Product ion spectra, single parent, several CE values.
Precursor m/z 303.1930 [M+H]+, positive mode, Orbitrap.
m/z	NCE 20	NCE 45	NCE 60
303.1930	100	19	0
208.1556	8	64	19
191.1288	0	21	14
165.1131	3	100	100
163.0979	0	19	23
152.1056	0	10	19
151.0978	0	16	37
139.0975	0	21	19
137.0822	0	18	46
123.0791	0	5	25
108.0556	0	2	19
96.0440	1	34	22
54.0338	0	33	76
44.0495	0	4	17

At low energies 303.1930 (C15H23N6O+) dominates the spectrum; 165.1131 (C8H13N4+) does so at high energies.
formula: C15H22N6O
name: N-ethyl-4-{4-[(5-methyl-1,2-oxazol-4-yl)methyl]piperazin-1-yl}pyrimidin-2-amine
smiles: CCNc1nccc(N2CCN(Cc3cnoc3C)CC2)n1
